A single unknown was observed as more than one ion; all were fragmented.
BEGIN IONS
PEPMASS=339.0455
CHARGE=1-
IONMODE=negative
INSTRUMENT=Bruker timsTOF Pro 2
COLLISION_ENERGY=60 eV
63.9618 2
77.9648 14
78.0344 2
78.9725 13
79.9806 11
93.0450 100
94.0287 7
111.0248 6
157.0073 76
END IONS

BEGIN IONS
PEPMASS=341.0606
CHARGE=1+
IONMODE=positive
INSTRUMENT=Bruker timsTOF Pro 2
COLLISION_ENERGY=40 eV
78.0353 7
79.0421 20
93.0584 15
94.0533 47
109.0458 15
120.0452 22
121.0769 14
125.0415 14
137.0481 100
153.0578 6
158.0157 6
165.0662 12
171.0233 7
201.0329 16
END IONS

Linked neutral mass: 340.0528 from 339.0455 as [M-H]-; 340.0533 from 341.0606 as [M+H]+
Q: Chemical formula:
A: C14H13FN2O5S
Q: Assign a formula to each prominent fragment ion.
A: from the [M-H]- precursor, 157.0073 C5H5N2O2S-; 111.0248 C6H4FO-; 79.9806 H2NO2S-; 78.9725 HNO2S-; 77.9648 NO2S-
Q: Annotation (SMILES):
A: O=C(O)C(CNS(=O)(=O)c1cccnc1)Oc1ccc(F)cc1
